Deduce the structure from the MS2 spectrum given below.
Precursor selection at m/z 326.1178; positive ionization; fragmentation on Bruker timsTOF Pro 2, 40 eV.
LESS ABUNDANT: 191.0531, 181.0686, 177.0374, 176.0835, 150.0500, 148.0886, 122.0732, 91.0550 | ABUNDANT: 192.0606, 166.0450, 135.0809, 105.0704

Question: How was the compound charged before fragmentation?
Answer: [M+H]+
Question: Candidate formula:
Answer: C14H19N3O4S
Question: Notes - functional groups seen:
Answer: methoxy, aniline nitrogen, sulfonamide, benzene ring
Question: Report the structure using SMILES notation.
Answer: COc1cc(C(C)C)c(S(=O)(=O)Nc2nnc(C)o2)cc1C
